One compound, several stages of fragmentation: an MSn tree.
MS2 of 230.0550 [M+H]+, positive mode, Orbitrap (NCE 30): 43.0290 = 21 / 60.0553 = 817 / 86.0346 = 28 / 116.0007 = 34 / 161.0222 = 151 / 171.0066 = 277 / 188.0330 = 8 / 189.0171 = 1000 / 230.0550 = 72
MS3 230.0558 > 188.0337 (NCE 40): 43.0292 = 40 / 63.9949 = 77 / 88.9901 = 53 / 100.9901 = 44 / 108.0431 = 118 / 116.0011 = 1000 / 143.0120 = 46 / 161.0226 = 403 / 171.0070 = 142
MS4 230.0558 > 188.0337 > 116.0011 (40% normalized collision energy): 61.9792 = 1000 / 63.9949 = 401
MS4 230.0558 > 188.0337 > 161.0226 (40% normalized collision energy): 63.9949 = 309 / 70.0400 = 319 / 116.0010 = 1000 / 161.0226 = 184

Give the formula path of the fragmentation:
C6H9ClN7O+ -(CH2N2)-> C5H7ClN5O+ -(CHN)-> C4H6ClN4O+
Molecular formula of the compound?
C6H8ClN7O
Enter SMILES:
Nc1nc(N)c(Cl)nc1C(=O)N=C(N)N
Proper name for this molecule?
Amiloride
